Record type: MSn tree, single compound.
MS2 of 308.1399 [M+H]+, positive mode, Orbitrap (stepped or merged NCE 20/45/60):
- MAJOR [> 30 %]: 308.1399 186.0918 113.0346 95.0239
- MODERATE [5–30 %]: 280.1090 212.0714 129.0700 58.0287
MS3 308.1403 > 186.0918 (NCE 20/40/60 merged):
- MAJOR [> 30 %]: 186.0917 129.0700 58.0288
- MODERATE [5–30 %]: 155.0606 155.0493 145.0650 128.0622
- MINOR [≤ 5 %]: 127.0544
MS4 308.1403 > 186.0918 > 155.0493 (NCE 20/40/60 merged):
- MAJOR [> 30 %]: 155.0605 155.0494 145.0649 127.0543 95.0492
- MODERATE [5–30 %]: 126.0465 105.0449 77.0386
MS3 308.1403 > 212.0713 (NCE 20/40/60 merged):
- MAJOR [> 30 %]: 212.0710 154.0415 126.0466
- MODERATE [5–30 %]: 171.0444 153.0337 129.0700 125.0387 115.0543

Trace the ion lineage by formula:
C18H18N3O2+ -(C6H6N2O)-> C12H12NO+ -(CH5N)-> C11H7O+
C18H18N3O2+ -(C5H8N2)-> C13H10NO2+
1. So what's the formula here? C18H17N3O2
2. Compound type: Benzenoids > Naphthalenes > Naphthalenecarboxylic acids and derivatives
3. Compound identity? Orteronel
4. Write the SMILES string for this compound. CNC(=O)c1ccc2cc(C3(O)CCn4cncc43)ccc2c1
